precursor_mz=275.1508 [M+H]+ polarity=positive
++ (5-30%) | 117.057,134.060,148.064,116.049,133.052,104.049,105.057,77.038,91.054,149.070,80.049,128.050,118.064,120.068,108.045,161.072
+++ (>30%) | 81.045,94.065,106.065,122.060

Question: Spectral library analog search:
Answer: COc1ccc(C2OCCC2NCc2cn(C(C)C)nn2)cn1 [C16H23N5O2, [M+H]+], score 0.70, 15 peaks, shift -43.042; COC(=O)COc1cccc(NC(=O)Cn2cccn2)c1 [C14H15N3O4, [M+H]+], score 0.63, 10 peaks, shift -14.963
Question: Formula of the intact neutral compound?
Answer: C14H18N4O2
Question: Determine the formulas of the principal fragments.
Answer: 106.065 C7H8N+; 94.065 C6H8N+; 81.045 C4H5N2+
Question: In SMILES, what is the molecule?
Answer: COc1ccc(C2OCCC2NCc2cc[nH]n2)cn1
Question: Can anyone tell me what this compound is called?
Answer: (2R,3S)-2-(6-methoxypyridin-3-yl)-N-[(1H-pyrazol-3-yl)methyl]oxolan-3-amine
Question: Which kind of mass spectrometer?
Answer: Bruker timsTOF Pro 2
Question: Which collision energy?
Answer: 60 eV
Question: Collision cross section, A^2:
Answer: 163.8
